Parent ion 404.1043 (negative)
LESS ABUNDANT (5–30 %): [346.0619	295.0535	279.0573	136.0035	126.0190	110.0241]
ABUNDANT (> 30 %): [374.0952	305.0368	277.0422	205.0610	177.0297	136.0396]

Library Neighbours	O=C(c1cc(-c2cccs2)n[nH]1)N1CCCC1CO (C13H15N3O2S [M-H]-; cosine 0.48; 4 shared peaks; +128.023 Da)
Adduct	[M-H]-
Neutral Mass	405.1136
Formula	C19H17F2N3O5
Fragments	374.0952 C18H14F2N3O4-, 205.0610 C10H9N2O3-, 177.0297 C8H5N2O3-, 136.0396 C7H6NO2-, 110.0241 C5H4NO2-
Class	Pyridinecarboxylic acids and derivatives
Smiles	CC1COC2Cn3cc(C(=O)NCc4ccc(F)cc4F)c(=O)c(O)c3C(=O)N12
Name	Cabotegravir
Instrument	Orbitrap ID-X
Collision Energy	45% (normalized)
